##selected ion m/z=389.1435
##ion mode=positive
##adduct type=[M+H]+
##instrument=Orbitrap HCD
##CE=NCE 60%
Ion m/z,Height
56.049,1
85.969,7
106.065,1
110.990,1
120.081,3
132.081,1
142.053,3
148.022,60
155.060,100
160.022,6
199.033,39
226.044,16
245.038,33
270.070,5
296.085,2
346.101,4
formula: C22H20N4OS
fragments: 346.101 C20H16N3OS+; 270.070 C14H12N3OS+; 226.044 C12H8N3S+; 199.033 C11H7N2S+; 155.060 C10H7N2+
smiles: c1cccc(N2CCN(C(=O)c3csc(-c4cc5ccccc5[nH]4)n3)CC2)c1
